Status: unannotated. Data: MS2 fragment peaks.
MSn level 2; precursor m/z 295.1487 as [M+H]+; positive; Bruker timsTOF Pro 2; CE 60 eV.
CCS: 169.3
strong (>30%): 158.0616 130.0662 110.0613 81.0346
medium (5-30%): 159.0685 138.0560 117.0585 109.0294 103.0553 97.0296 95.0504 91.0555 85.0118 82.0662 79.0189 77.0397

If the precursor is [M+H]+, then M = 295.1487 - 1.0073 = 294.1414 Da.
Only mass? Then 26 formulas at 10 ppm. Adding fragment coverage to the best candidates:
C12H23FN2O3S +0.3 ppm, 100%
C15H22N2O2S +4.2 ppm, 100%
C12H20F2N2O4 +7.9 ppm, 95%
C12H18N6O3 -8.9 ppm, 95%
C8H19FN8OS +9.4 ppm, 100%
Rather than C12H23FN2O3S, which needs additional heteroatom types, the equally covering C15H22N2O2S is selected (+4.2 ppm, RDBE 6).
Annotated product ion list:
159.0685 C10H9NO+, loss of C5H14NOS
158.0616 C10H8NO+, loss of C5H15NOS
138.0560 C7H8NO2+, loss of C8H15NS
130.0662 C9H8N+, loss of C6H15NO2S
110.0613 C6H8NO+, loss of C9H15NOS
109.0294 C6H5O2+, loss of C9H18N2S
85.0118 C4H5S+, loss of C11H18N2O2
81.0346 C5H5O+, loss of C10H18N2OS
79.0189 C5H3O+, loss of C10H20N2OS
Structure: O=C(NCC1CSC1)c1ccc(CN2CCCCC2)o1 (C15H22N2O2S).
